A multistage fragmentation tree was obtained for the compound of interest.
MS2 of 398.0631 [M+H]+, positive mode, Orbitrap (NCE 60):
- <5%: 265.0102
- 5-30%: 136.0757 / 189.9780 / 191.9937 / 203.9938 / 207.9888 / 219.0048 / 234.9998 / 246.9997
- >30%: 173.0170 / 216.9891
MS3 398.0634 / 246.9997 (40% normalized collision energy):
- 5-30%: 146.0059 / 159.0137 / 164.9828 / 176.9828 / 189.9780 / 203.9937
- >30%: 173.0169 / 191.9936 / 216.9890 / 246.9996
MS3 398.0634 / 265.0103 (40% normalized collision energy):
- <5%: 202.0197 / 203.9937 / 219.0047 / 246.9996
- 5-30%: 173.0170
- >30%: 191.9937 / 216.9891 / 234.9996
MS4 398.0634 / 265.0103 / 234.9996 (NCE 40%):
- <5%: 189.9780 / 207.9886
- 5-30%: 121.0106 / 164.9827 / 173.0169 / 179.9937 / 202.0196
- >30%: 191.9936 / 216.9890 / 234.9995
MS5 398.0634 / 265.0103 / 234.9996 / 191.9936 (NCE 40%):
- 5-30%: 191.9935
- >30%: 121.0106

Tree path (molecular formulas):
C19H16N3O3S2+, minus C8H9NO2 gives C11H7N2OS2+
From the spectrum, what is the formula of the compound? C19H15N3O3S2. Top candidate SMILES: COc1ccccc1NC(=O)Cn1cnc2scc(-c3cccs3)c2c1=O.
